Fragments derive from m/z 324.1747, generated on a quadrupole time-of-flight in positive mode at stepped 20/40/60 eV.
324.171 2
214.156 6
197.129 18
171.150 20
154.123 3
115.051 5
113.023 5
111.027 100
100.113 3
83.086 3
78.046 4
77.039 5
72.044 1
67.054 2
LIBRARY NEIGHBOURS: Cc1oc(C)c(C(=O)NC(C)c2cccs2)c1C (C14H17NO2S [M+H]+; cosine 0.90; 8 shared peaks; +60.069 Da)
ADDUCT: [M+H]+
FORMULA: C16H25N3O2S
SMILES: Cc1ccc(CNC(=O)NCCC(=O)NC2CCCCC2)s1
